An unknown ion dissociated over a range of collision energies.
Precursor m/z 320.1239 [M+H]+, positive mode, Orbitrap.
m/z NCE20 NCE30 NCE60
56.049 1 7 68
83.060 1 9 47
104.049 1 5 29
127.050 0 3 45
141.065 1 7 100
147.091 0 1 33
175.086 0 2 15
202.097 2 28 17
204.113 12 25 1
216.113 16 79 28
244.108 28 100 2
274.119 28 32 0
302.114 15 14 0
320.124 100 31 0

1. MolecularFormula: C15H17N3O5
2. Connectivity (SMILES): Cc1c(NC(=O)COCC(=O)O)c(=O)n(-c2ccccc2)n1C
